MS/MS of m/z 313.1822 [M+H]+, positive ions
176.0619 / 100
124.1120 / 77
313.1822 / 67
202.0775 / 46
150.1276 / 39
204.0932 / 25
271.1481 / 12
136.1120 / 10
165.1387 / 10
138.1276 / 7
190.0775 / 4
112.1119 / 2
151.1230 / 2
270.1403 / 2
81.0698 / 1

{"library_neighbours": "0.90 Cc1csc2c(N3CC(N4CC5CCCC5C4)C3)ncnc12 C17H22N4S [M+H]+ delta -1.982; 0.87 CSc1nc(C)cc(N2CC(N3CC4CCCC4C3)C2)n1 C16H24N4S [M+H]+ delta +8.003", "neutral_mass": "312.1750", "formula": "C18H21FN4", "fragments": "204.0932 C11H11FN3+, 202.0775 C11H9FN3+, 176.0619 C9H7FN3+, 150.1276 C10H16N+, 124.1120 C8H14N+", "rdbe": "10", "smiles": "Fc1ccc2ncnc(N3CC(N4CC5CCCC5C4)C3)c2c1", "instrument": "Orbitrap ID-X", "collision_energy": "NCE 30"}
